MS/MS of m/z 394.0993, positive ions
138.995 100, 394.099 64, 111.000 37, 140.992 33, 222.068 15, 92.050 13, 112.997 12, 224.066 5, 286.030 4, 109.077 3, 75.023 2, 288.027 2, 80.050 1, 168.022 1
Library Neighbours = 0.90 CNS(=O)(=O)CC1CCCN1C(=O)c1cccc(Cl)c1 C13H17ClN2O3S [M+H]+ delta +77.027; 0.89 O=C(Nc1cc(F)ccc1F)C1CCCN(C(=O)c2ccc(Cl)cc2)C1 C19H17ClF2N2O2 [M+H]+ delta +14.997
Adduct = [M+H]+
Formula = C18H20ClN3O3S
Precursor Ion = C18H21ClN3O3S+
Fragments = 222.068 C12H13ClNO+; 138.995 C7H4ClO+; 111.000 C6H4Cl+
Smiles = c1ncccc1CNS(=O)(=O)C1CCCN(C(=O)c2cccc(Cl)c2)C1
Instrument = Bruker timsTOF Pro 2
Collision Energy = 20/40/60 eV combined
Ccs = 186.2
